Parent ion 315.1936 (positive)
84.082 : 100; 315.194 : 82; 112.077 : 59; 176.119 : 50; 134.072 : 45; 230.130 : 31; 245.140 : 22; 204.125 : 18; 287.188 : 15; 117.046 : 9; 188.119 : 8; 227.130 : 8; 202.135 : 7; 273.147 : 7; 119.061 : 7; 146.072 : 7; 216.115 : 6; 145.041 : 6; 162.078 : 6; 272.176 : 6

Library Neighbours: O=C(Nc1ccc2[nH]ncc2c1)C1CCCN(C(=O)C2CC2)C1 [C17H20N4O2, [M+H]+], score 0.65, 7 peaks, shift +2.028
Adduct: [M+H]+
Neutral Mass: 314.1855
Formula: C16H22N6O
Precursor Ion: C16H23N6O+
Fragments: 273.147 C13H17N6O+, 204.125 C10H14N5+, 162.078 C7H8N5+, 112.077 C6H10NO+, 84.082 C5H10N+
Smiles: CC(C)n1nnnc1-c1cccc(NC(=O)C2CCCNC2)c1
Instrument: Bruker timsTOF Pro 2
Collision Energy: stepped 20/40/60 eV
Ccs: 186.5
